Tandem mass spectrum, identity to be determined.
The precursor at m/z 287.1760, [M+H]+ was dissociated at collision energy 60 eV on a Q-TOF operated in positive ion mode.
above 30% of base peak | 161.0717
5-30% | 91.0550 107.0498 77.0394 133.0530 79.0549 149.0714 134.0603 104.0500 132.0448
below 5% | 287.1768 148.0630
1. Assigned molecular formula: C17H22N2O2
2. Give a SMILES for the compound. Cc1ccc2oc(N3CCC4(CCOCC4)CC3)nc2c1
